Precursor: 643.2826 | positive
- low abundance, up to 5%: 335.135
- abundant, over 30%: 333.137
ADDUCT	[2M+Na]+
FORMULA	C14H22N4O2S
INSTRUMENT	Bruker timsTOF Pro 2
COLLISION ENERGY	stepped 20/40/60 eV
CCS	248.0
